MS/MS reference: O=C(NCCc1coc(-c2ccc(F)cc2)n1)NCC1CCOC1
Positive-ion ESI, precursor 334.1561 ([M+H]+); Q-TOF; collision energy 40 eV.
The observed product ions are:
abundant, above 30% of base peak at m/z 122.0404 123.0244 135.0607 178.0667 [C10H9FNO+] 190.0669 [C11H9FNO+] 233.0724 [C12H10FN2O2+].
less abundant, 5-30% at m/z 69.0337 [C4H5O+] 102.0915 [C5H12NO+] 121.0448 148.0562 [C9H7FN+] 162.0719 [C10H9FN+].
low abundance, below 5% at m/z 67.0543 [C5H7+] 83.0491 [C5H7O+] 85.0647 [C5H9O+] 115.0545 205.0776 [C11H10FN2O+].
